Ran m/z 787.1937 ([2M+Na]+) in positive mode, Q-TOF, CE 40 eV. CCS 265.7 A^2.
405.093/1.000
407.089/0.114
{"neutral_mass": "382.1021", "formula": "C17H22N2O4S2", "precursor_ion": "C34H44N4NaO8S4+"}
